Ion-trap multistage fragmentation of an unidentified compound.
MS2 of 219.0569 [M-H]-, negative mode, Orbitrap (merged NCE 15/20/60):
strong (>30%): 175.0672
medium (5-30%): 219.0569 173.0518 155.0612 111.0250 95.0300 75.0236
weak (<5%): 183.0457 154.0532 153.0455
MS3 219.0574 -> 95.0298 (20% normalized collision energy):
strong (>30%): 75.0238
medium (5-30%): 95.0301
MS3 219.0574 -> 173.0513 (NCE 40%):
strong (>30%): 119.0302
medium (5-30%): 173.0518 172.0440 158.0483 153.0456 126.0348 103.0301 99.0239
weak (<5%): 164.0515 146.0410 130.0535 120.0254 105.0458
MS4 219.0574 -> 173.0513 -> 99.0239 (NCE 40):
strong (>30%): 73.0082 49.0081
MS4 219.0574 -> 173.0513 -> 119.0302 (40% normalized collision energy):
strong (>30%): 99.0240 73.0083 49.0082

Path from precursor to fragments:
C11H8FN2O2- -(C5H4N2O2)-> C6H4F-
C11H8FN2O2- -(CH2O2)-> C10H6FN2- -(C2H2N2)-> C8H4F-
formula	C11H9FN2O2
smiles	Cn1cncc1-c1cc(F)ccc1C(=O)O
